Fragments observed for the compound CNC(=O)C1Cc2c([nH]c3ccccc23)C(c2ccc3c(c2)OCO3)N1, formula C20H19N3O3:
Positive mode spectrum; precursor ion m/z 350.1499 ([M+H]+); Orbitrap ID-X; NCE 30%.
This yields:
264.1020 [100] <C17H14NO2+>; 87.0551 [19] <C3H7N2O+>; 276.1021 [17] <C18H14NO2+>; 144.0807 [13] <C10H10N+>; 201.1023 [12] <C12H13N2O+>; 164.0706 [10] <C9H10NO2+>; 333.1234 [9] <C20H17N2O3+>; 290.0815 [9] <C18H12NO3+>; 302.0814 [8] <C19H12NO3+>; 250.0862 [7] <C16H12NO2+>; 274.0867 [7] <C18H12NO2+>; 150.0548 [5] <C8H8NO2+>
